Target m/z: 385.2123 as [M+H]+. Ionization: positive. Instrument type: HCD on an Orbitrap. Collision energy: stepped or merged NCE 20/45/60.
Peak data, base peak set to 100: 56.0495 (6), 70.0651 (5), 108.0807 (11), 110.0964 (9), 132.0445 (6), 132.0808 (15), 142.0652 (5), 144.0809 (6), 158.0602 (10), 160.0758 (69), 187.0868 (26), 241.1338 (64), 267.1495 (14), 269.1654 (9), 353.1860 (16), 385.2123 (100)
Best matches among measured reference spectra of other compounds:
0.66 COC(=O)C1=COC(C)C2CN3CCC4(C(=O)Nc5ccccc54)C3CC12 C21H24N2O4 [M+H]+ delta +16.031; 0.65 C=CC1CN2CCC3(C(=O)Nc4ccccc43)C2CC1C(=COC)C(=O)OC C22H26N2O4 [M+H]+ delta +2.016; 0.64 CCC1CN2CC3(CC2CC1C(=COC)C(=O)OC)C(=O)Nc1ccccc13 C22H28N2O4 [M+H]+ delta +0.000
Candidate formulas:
C22H28N2O4 (+0.3 ppm), C20H30F2N2OS (+0.9 ppm), C19H35ClF2OS (-3.9 ppm), C12H29FN8O3S (-4.5 ppm), C13H27F3N8S (+4.9 ppm); 33 CHNOPSFCl formulas within 5 ppm
Formula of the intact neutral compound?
C22H28N2O4
Main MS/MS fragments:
353.1860 C21H25N2O3+, 241.1338 C15H17N2O+, 187.0868 C11H11N2O+, 160.0758 C10H10NO+, 132.0808 C9H10N+
Resolved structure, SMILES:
CCC1CN2CCC3(C(=O)Nc4ccccc43)C2CC1C(=COC)C(=O)OC
Biological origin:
Uncaria rhynchophylla, Uncaria tomentosa, among others
